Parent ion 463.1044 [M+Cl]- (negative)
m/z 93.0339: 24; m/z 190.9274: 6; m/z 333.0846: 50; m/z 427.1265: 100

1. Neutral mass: 428.1348
2. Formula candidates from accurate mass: C23H19F3N2O3 (+0.5 ppm), C11H22F5N6O4P (-2.4 ppm), C18H20ClF3N6O (+2.5 ppm); 115 CHNOPSFCl formulas within 5 ppm
3. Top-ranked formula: C23H19F3N2O3
4. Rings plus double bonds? 14
5. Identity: N-(2-phenoxyethyl)-2-{[2-(trifluoromethyl)benzoyl]amino}benzamide
6. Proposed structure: O=C(NCCOc1ccccc1)c1ccccc1NC(=O)c1ccccc1C(F)(F)F
7. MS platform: Orbitrap ID-X
8. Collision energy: NCE 20%
